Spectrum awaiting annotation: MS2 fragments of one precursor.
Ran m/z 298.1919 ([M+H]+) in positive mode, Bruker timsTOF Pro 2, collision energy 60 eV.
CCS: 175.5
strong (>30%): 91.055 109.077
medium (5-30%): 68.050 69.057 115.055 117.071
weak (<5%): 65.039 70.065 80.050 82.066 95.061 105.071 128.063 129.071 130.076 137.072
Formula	C18H23N3O
Groups	amide, benzene ring, pyrrolidine, pyrazole
Smiles	Cc1n[nH]c(C)c1CC(=O)N1CCCC1Cc1ccccc1
Name	1-(2-benzylpyrrolidin-1-yl)-2-(3,5-dimethyl-1H-pyrazol-4-yl)ethan-1-one
